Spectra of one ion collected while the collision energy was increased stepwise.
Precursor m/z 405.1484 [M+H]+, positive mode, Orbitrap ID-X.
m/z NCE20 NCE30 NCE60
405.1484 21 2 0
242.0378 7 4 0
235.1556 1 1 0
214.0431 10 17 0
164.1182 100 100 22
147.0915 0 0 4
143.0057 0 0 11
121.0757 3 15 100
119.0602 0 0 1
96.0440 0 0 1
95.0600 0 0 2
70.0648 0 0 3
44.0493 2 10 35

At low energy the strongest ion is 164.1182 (C9H14N3+), but at high energy 121.0757 (C7H9N2+) outgrows it.
Q: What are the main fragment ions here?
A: 214.0431 C10H10ClFNO+, 164.1182 C9H14N3+, 143.0057 C7H5ClF+, 121.0757 C7H9N2+, 44.0493 C2H6N+
Q: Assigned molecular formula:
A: C20H22ClFN4O2
Q: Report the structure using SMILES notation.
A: CC(NC(=O)Cc1c(F)cccc1Cl)C(=O)N1CCN(c2ccccn2)CC1
Q: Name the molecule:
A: 2-(2-CHLORO-6-FLUOROPHENYL)-N-{1-OXO-1-[4-(PYRIDIN-2-YL)PIPERAZIN-1-YL]PROPAN-2-YL}ACETAMIDE
